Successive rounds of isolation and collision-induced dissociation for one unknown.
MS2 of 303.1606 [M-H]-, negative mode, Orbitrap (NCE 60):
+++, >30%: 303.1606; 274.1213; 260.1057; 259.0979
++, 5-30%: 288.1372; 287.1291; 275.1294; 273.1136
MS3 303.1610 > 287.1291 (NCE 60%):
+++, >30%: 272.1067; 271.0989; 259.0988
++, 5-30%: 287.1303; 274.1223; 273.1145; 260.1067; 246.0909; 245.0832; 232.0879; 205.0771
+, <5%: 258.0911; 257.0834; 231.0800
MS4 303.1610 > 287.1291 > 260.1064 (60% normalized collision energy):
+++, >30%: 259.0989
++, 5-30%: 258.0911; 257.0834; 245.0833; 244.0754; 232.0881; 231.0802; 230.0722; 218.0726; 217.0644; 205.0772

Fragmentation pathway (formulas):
C19H19N4- -(CH4)-> C18H15N4- -(C2H3)-> C16H12N4-
Formula: C19H20N4
Smiles: CCCc1nc2c(C)cc(-c3nc4ccccc4n3C)cc2[nH]1
